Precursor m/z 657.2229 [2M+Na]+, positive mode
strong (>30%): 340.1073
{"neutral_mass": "317.1176", "formula": "C16H16FN3O3", "fragments": "340.1073 C16H16FN3NaO3+", "rdbe": "10", "instrument": "Bruker timsTOF Pro 2", "collision_energy": "20 eV", "ccs": "246.4"}
